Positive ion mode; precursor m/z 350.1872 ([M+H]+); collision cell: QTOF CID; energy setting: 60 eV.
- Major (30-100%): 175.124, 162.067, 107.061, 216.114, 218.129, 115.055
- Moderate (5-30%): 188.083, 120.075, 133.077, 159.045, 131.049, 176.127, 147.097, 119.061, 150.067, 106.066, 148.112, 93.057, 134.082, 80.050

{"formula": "C21H23N3O2", "groups": "amide; aniline nitrogen; benzene ring; pyridine; piperidine", "smiles": "O=C(NCc1ccc(N2CCCCC2)nc1)C1=Cc2ccccc2OC1"}
